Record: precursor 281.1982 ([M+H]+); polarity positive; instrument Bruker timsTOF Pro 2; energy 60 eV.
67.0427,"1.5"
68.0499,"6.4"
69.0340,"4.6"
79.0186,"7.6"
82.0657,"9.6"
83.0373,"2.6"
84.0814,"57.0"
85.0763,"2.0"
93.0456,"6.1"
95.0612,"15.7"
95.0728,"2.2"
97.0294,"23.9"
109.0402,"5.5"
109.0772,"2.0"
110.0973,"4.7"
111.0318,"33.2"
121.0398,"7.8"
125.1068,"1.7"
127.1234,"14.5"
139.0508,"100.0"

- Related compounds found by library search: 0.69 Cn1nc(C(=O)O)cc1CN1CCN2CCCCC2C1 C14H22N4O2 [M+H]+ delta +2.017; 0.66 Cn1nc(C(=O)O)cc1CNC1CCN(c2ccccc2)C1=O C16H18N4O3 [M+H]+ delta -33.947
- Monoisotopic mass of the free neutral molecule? 280.1899
- Which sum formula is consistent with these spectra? C14H24N4O2
- What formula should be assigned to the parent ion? C14H25N4O2+
- Top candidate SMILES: CC1CN(C(C)C)CC1NCc1cc(C(=O)O)nn1C
